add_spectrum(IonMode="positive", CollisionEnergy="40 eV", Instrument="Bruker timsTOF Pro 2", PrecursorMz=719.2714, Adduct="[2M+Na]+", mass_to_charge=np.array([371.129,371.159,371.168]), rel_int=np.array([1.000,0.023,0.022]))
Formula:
C17H18F2N4O2
